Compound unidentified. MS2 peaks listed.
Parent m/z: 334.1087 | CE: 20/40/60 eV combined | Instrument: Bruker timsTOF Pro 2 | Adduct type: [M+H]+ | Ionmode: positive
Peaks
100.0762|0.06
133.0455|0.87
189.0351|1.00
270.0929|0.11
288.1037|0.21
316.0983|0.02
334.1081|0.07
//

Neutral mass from [M+H]+: 334.1087 - 1.0073 = 333.1014 Da.
Accurate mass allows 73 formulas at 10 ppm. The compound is C17H16FNO5 (+0.5 ppm, 10 rings plus double bonds).
Product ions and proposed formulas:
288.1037 C16H15FNO3+, loss of formic acid (or H2O + CO) (CH2O2)
270.0929 C16H13FNO2+, loss of CH4O3
189.0351 C11H6FO2+, loss of C6H11NO3
133.0455 C9H6F+, loss of C8H11NO5
100.0762 C5H10NO+, loss of C12H7FO4
Fragment-to-structure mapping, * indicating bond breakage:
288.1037 *C1(NC(=O)c2ccc(-c3ccc(F)cc3)o2)CCOCC1
189.0351 *C(=O)c1ccc(-c2ccc(F)cc2)o1
100.0762 *NC1(*)CCOCC1
Match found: C17H16FNO5 / O=C(NC1(C(=O)O)CCOCC1)c1ccc(-c2ccc(F)cc2)o1
